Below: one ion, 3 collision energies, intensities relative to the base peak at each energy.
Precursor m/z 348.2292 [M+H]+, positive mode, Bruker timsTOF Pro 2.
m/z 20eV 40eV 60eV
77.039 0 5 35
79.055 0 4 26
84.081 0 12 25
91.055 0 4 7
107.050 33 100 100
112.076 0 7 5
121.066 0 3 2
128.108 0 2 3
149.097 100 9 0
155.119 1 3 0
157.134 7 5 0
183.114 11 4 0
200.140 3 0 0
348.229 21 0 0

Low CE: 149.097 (C10H13O+) most intense. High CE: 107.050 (C7H7O+) most intense.
Formula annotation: C19H29N3O3. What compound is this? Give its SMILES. CCNC(=O)C1CCCN(C(=O)NCc2ccccc2OC(C)C)C1.
